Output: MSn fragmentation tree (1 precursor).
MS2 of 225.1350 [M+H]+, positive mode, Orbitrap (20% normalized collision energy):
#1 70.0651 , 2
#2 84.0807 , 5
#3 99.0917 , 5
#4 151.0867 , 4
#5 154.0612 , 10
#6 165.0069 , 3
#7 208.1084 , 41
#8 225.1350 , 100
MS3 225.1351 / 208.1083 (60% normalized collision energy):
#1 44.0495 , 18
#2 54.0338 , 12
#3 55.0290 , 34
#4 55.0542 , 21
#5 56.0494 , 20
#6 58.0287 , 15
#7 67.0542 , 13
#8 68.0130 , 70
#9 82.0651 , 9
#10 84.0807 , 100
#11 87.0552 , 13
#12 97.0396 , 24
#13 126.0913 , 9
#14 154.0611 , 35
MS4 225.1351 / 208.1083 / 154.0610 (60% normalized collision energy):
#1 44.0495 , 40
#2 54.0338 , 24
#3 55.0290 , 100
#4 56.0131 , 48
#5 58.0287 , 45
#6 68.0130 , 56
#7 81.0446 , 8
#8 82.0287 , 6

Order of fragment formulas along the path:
C10H17N4O2+, minus H3N gives C10H14N3O2+, minus C4H6 gives C6H8N3O2+
formula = C10H16N4O2
smiles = Cn1c(=O)cc(N2CCC(N)CC2)[nH]c1=O
